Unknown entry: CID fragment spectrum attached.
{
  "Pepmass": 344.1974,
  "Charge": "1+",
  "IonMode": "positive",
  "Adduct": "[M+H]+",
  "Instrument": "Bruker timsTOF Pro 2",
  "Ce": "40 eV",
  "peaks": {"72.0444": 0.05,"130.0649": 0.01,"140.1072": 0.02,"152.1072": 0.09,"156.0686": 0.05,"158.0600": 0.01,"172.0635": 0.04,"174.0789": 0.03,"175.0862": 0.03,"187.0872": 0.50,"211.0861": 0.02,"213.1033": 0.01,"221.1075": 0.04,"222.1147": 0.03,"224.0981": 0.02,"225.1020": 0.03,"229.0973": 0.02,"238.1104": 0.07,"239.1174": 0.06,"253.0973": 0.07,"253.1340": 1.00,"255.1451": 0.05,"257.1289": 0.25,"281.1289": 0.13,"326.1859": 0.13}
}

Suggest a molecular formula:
C19H25N3O3
Elucidated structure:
COc1cccc2c(N3CCCC(O)(CC(=O)N(C)C)C3)nccc12
